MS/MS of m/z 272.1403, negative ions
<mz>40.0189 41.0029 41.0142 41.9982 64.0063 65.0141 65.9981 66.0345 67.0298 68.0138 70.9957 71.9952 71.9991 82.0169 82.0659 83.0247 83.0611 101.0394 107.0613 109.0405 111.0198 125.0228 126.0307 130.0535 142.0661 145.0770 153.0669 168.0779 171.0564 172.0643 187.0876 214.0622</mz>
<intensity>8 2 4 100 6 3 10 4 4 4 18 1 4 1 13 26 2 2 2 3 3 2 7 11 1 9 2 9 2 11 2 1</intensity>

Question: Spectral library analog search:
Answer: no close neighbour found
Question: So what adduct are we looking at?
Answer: [M-H]-
Question: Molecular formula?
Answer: C15H19N3O2
Question: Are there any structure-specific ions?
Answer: 41.9982 = cyanate
Question: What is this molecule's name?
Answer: Mavacamten
Question: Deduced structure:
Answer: CC(Nc1cc(=O)n(C(C)C)c(=O)[nH]1)c1ccccc1
Question: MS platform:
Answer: Orbitrap ID-X
Question: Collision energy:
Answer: 60% (normalized)
